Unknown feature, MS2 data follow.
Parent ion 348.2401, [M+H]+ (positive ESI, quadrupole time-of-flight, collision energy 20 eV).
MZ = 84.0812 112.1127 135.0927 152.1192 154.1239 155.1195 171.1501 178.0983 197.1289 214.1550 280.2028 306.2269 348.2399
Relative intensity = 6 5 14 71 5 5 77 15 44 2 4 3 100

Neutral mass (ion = [M+H]+): 348.2401 - 1.0073 = 347.2328 Da.
Elemental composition C18H29N5O2 (+2.0 ppm, RDBE 7), picked from 14 formulas within 10 ppm.
Diagnostic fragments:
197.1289 C10H17N2O2+, loss of C8H13N3
178.0983 C9H12N3O+, loss of C9H18N2O
171.1501 C9H19N2O+, loss of C9H11N3O
155.1195 C8H15N2O+, loss of C10H15N3O
152.1192 C8H14N3+, loss of C10H16N2O2
135.0927 C8H11N2+, loss of C10H19N3O2
84.0812 C5H10N+, loss of C13H20N4O2; tetrahydropyridinium (piperidine type)
Interpreted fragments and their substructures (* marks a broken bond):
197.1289 *C(=O)NCCC1CCN(C(C)=O)CC1
178.0983 *C(=O)N1CCCCC1c1cn[nH]c1
171.1501 *NCCC1CCN(C(C)=O)CC1
152.1192 *N1CCCCC1c1cn[nH]c1
On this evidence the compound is N-[2-(1-acetylpiperidin-4-yl)ethyl]-2-(1H-pyrazol-4-yl)piperidine-1-carboxamide (C18H29N5O2), SMILES CC(=O)N1CCC(CCNC(=O)N2CCCCC2c2cn[nH]c2)CC1.
